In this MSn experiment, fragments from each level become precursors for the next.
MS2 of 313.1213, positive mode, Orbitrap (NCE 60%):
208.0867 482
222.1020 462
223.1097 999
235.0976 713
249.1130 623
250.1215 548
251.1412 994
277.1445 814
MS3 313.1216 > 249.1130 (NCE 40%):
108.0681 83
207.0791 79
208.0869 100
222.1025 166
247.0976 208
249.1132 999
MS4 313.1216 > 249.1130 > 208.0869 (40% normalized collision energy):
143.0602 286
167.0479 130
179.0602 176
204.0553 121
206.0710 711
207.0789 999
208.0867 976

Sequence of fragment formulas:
C17H18ClN4+ -(C2H5Cl)-> C15H13N4+ -(C2H3N)-> C13H10N3+
Adduct	[M+H]+
Formula	C17H17ClN4
Smiles	Cc1cc(N2CCCC2)n2ncc(-c3ccccc3Cl)c2n1
